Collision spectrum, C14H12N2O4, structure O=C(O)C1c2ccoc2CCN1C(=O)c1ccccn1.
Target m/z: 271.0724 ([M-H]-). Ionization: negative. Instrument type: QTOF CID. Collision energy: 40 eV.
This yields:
high [>30%]: 119.0624 [C7H7N2-] 120.0459 [C7H6NO-] | mid [5-30%]: 92.0510 [C6H6N-] 93.0346 [C6H5O-] 116.0517 117.0464 [C7H5N2-] 130.0660 141.0462 [C9H5N2-] 143.0569 143.0626 [C9H7N2-] 171.0911 181.0763 [C12H9N2-] 197.0751
Collision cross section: 162.6
